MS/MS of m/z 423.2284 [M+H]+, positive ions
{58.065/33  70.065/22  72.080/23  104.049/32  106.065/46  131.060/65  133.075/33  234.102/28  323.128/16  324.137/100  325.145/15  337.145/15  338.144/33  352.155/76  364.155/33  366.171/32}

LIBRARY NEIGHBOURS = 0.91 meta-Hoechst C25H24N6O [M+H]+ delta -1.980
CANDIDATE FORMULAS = C18H30N8O2S (-0.3 ppm), C26H26N6 (-1.8 ppm), C20H30F4N2O3 (+4.4 ppm); 49 CHNOPSFCl formulas within 5 ppm
FORMULA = C26H26N6
PRECURSOR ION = C26H27N6+
FRAGMENTS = 366.171 C23H20N5+; 364.155 C23H18N5+; 352.155 C22H18N5+; 324.137 C21H16N4+; 58.065 C3H8N+
SMILES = c1(-c2nc3ccc(-c4nc5ccc(N6CCN(C)CC6)cc5[nH]4)cc3[nH]2)ccc(C)cc1
INSTRUMENT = Orbitrap ID-X
COLLISION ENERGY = NCE 75%
